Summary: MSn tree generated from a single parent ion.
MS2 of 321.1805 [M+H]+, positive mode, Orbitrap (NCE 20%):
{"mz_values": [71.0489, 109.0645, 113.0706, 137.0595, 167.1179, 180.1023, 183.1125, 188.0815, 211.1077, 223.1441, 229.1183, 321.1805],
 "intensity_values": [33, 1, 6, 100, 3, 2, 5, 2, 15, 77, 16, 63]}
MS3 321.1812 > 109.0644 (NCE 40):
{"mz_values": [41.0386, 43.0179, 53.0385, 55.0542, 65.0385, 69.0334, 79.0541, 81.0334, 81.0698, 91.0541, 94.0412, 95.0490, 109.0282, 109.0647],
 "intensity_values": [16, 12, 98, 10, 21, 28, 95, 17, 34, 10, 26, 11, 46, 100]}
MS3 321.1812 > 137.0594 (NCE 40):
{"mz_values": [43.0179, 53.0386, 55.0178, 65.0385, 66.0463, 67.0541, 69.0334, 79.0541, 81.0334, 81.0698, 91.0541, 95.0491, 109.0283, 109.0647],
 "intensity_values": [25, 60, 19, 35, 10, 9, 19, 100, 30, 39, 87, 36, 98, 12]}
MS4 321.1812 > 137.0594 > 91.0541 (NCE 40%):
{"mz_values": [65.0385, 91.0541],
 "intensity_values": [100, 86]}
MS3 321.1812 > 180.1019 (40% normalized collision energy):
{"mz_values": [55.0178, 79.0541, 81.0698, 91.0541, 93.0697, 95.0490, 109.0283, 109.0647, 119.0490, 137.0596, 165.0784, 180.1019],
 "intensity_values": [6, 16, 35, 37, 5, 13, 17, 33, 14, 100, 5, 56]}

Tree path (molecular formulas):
C17H25N2O4+ -(C10H16N2O3)-> C7H9O+
C17H25N2O4+ -(C9H16N2O2)-> C8H9O2+ -(CH2O2)-> C7H7+
C17H25N2O4+ -(C7H11NO2)-> C10H14NO2+
Formula: C17H24N2O4
Smiles: C(=O)(c1occc1C(C)C)N1CCN(C(=O)C2CCCO2)CC1
